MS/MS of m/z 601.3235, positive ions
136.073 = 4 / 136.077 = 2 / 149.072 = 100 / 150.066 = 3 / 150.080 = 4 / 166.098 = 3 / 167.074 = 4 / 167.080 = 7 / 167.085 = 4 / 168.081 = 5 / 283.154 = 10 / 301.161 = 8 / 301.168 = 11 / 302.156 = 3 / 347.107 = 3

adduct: [2M+H]+
formula: C16H20N4O2
rdbe: 9
smiles: O=C(NC(CO)Cc1cccnc1)c1cn2c(n1)CCCC2
name: N-[1-hydroxy-3-(pyridin-3-yl)propan-2-yl]-5H,6H,7H,8H-imidazo[1,2-a]pyridine-2-carboxamide
instrument: Bruker timsTOF Pro 2
collision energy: 60 eV
ccs: 245.9
